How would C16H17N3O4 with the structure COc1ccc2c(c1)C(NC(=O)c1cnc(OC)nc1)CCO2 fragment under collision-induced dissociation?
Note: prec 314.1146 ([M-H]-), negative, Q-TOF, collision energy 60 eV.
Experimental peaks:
94.0174|18% C4H2N2O-
108.0219|22% C4H2N3O-
109.0407|14% C5H5N2O-
133.0171|92%
134.0248|100%
256.0353|2%
